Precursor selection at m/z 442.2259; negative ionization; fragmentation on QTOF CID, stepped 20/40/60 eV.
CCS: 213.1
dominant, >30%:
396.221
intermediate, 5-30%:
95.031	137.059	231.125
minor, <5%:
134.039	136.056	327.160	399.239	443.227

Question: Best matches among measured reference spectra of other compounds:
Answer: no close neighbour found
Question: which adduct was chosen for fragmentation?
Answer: [M+HCOO]-
Question: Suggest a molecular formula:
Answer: C22H28FN5O
Question: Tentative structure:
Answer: c1c(F)cccc1C1CCCN1C(=O)NC1CCN(c2cc(C)nc(C)n2)CC1
